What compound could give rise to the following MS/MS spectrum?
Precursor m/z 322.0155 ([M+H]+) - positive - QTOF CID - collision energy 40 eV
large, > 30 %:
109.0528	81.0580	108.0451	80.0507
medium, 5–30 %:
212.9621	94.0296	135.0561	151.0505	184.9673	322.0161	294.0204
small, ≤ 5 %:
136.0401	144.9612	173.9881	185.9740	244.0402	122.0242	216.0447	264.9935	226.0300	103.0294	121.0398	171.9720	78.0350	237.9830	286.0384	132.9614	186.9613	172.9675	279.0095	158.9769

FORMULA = C14H9Cl2N3O2
GROUPS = benzene ring, pyridine, aryl chloride
SMILES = Cn1c(-c2nc(-c3ccc(Cl)c(Cl)c3)no2)cccc1=O
